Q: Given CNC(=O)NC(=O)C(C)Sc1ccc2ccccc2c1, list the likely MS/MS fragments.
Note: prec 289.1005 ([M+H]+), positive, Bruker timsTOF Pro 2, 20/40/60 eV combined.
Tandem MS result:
mass_to_charge = { 75.0552,115.0544,127.0544,128.0624,129.0662,152.0624,153.0705,154.0777,159.0270,171.0264,172.0341,187.0583,189.0548,215.0533,232.0804 };
RelativeIntensity = { 0.06,0.14,0.05,0.21,0.12,0.04,0.28,0.28,0.09,0.07,0.07,1.00,0.06,0.05,0.03 };
annotation = ["C2H7N2O+","","C10H7+","C10H8+","C5H9N2O2+","","","","C10H7S+","C11H7S+","C11H8S+","C12H11S+","","C13H11OS+","C13H14NOS+"]
